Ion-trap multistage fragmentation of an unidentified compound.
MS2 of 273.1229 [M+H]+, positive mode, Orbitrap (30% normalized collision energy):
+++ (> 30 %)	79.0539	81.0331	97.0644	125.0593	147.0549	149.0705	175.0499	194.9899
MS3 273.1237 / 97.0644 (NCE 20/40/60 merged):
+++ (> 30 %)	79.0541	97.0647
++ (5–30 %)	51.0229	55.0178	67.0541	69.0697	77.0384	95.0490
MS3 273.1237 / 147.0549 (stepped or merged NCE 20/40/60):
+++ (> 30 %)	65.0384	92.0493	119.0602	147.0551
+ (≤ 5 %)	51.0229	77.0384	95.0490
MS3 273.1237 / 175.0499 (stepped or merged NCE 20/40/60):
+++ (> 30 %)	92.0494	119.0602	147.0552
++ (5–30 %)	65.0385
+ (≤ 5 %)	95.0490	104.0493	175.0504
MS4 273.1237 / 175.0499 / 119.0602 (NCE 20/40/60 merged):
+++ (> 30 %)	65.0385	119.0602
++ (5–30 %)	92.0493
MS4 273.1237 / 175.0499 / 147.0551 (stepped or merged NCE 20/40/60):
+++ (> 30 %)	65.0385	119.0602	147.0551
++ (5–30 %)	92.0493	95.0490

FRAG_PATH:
C15H17N2O3+, minus C9H8N2O2 gives C6H9O+
C15H17N2O3+, minus C7H10O2 gives C8H7N2O+
C15H17N2O3+, minus C6H10O gives C9H7N2O2+, minus C2O2 gives C7H7N2+
C15H17N2O3+, minus C6H10O gives C9H7N2O2+, minus CO gives C8H7N2O+
Formula	C15H16N2O3
Smiles	O=C1CN(C(=O)C2CC3CCC2O3)c2ccccc2N1
